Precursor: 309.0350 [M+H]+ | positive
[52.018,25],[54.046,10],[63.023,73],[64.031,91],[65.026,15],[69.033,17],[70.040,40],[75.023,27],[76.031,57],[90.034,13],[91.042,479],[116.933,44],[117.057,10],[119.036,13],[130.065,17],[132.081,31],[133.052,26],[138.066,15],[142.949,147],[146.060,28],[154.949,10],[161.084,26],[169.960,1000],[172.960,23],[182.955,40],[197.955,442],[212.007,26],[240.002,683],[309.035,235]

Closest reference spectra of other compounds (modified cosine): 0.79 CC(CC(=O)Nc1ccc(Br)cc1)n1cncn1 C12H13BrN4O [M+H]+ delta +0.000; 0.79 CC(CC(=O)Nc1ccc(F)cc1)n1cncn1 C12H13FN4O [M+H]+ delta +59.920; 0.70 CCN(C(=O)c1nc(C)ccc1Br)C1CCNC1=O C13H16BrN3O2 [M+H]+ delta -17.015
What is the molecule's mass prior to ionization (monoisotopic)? 308.0273
Which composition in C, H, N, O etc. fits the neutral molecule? C12H13BrN4O
Any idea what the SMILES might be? CC(Cn1cncn1)C(=O)Nc1ccc(Br)cc1
Instrument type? Orbitrap ID-X, MSn scans merged into one pseudo-MS2
Which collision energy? stepped or merged NCE 20/30/40/60
